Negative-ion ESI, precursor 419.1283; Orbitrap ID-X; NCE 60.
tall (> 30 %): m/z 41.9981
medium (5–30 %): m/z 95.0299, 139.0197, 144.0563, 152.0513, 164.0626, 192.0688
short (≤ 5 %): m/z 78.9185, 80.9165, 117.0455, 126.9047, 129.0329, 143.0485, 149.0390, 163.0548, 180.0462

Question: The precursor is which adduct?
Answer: [M+HCOO]-
Question: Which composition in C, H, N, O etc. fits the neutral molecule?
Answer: C17H16F2N6O2
Question: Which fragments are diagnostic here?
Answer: 41.9981 = cyanate
Question: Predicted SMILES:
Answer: Cc1nnnn1-c1cc(NC(=O)NCC(O)c2ccc(F)cc2)ccc1F
